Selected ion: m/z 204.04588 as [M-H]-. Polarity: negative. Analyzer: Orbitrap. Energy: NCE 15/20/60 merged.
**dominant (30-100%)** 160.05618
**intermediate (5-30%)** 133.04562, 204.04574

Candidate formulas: C6H9ClFN5 (+0.5 ppm), C14H7NO (+1.9 ppm), C11H8FNO2 (-3.7 ppm)
Best-fit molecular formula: C11H8FNO2
Propose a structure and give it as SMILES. O=C(O)c1c[nH]cc1-c1ccc(F)cc1
Identity: 4-(4-fluorophenyl)-1H-pyrrole-3-carboxylic acid
